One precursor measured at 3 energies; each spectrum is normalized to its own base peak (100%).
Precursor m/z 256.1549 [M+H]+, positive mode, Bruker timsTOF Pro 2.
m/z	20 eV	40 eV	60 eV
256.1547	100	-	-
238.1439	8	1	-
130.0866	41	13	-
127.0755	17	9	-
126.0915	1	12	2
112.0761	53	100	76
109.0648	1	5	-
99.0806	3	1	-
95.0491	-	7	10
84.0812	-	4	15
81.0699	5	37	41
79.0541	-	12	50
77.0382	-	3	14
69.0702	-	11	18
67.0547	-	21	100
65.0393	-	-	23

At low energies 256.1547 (C13H22NO4+) dominates the spectrum; 67.0547 (C5H7+) does so at high energies.
{"fragments": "130.0866 C6H12NO2+; 127.0755 C7H11O2+; 126.0915 C7H12NO+; 112.0761 C6H10NO+; 84.0812 C5H10N+; 81.0699 C6H9+; 79.0541 C6H7+; 77.0382 C6H5+", "formula": "C13H21NO4", "smiles": "CC1CC(C(=O)NC2CCC(C(=O)O)C2)CCO1"}
